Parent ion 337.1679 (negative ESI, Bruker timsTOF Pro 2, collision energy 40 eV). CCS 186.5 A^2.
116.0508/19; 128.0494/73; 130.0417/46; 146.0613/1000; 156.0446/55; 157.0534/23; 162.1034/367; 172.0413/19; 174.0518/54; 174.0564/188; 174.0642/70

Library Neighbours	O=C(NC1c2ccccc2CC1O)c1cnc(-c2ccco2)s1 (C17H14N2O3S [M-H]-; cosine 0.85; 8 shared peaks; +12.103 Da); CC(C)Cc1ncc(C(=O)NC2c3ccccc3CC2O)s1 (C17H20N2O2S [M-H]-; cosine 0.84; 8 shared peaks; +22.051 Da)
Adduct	[M-H]-
Neutral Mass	338.1743
Candidate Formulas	C10H24FN8O2P (+2.3 ppm), C19H22N4O2 (+2.7 ppm), C15H27FO7 (+3.2 ppm), C14H22F4N4O (+6.5 ppm), C16H26N4O2S (-7.3 ppm); 38 CHNOPSFCl formulas within 10 ppm
Formula	C19H22N4O2
Precursor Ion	C19H21N4O2-
Rdbe	11
Groups	alcohol; urea; benzene ring; pyridine; pyrrolidine
Smiles	O=C(Nc1cccnc1N1CCCC1)NC1c2ccccc2CC1O
